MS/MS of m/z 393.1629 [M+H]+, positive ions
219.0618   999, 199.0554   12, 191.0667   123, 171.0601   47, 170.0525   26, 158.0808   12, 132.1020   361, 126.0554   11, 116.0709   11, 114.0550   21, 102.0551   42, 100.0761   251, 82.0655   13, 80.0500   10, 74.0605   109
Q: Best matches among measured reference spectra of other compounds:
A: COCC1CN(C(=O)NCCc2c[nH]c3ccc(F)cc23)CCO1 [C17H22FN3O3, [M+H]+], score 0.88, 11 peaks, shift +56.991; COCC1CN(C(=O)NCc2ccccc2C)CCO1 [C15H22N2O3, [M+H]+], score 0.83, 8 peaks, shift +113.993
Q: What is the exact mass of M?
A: 392.1548
Q: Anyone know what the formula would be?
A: C20H22F2N2O4
Q: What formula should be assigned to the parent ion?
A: C20H23F2N2O4+
Q: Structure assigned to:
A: N-{[3-fluoro-4-(2-fluorophenoxy)phenyl]methyl}-2-(methoxymethyl)morpholine-4-carboxamide
Q: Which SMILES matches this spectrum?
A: COCC1CN(C(=O)NCc2ccc(Oc3ccccc3F)c(F)c2)CCO1
Q: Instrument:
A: Bruker timsTOF Pro 2
Q: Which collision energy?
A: 40 eV
Q: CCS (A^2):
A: 192.1
